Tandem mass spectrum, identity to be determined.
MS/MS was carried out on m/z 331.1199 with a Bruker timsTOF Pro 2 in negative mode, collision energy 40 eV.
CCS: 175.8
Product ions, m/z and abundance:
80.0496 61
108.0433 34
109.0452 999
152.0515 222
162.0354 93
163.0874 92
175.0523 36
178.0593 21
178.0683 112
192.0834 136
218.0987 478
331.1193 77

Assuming [M-H]-, subtracting the adduct gives 331.1199 + 1.0073 = 332.1272 Da for the neutral.
Elemental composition C16H17FN4O3 (-3.9 ppm, RDBE 10), picked from 63 formulas within 10 ppm.
Main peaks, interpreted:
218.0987 C13H13FNO-, loss of C3H3N3O2
192.0834 C11H11FNO-, loss of C5H5N3O2
152.0515 C8H7FNO-, loss of C8H9N3O2
109.0452 C7H6F-, loss of C9H10N4O3
80.0496 C5H6N-, loss of C11H10FN3O3
Explained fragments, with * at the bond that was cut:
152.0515 *N(*)C(=O)c1ccc(F)cc1C
109.0452 *c1ccc(F)cc1C
Identification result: 5-[(3aS,6aS)-5-(4-fluoro-2-methylbenzoyl)-hexahydro-1H-furo[3,4-c]pyrrol-3a-yl]-1,3,4-oxadiazol-2-amine (C16H17FN4O3) with SMILES Cc1cc(F)ccc1C(=O)N1CC2COCC2(c2nnc(N)o2)C1.
